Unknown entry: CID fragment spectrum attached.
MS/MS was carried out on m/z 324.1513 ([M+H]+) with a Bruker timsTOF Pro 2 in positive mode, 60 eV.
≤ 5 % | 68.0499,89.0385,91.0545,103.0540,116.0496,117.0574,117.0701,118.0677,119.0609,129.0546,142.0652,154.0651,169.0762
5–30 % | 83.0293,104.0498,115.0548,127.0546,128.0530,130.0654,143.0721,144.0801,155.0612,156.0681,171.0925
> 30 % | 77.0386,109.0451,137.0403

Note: [M+H]+ assumed; M = 324.1513 - 1.0073 = 323.1440 Da.
Of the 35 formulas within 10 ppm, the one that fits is C19H18FN3O (+2.0 ppm, RDBE 12).
Taking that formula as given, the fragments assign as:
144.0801 C10H10N+, loss of C9H9FN2O
143.0721 C10H9N+, loss of C9H10FN2O
137.0403 C8H6FO+, loss of C11H13N3
130.0654 C9H8N+, loss of C10H11FN2O
109.0451 C7H6F+, loss of C12H13N3O; fluorobenzyl
104.0498 C7H6N+, loss of C12H13FN2O
77.0386 C6H5+, loss of C13H14FN3O; phenyl
Proposed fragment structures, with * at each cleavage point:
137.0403 *C(=O)c1cccc(C)c1F
109.0451 *c1cccc(C)c1F
77.0386 *c1ccccc1
Solution: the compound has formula C19H18FN3O and SMILES C(=O)(NCCc1cnn(-c2ccccc2)c1)c1cccc(C)c1F.
